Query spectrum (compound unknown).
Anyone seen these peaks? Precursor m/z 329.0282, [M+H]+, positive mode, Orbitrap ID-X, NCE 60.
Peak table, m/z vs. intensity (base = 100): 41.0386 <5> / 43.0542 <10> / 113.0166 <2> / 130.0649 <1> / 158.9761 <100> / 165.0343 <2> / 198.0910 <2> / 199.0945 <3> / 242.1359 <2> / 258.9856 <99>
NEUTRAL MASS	328.0204
PRECURSOR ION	C14H15Cl2N2OS+
FRAGMENTS	258.9856 C10H9Cl2N2S+, 158.9761 C7H5Cl2+, 43.0542 C3H7+
FORMULA	C14H14Cl2N2OS
RDBE	8
GROUPS	amide; benzene ring; thiazole; aryl chloride
SMILES	CC(C)C(=O)Nc1ncc(Cc2cccc(Cl)c2Cl)s1
